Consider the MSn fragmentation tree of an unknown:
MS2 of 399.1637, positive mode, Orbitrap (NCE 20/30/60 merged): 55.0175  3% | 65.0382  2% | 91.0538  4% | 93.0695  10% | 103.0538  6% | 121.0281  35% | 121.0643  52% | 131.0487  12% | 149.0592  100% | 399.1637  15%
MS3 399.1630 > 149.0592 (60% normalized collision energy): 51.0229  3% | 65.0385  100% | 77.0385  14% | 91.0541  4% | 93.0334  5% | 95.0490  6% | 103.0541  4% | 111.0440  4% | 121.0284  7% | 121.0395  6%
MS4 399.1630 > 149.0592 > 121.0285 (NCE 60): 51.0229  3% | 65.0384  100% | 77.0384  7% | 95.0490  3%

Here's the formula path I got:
C18H22F3N4O3+ -(C9H13F3N4O)-> C9H9O2+ -(C2H4)-> C7H5O2+
1. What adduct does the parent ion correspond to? [M+H]+
2. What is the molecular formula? C18H21F3N4O3
3. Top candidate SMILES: CCOc1ccccc1C(=O)N1CCC(n2nc(C(F)(F)F)n(C)c2=O)CC1
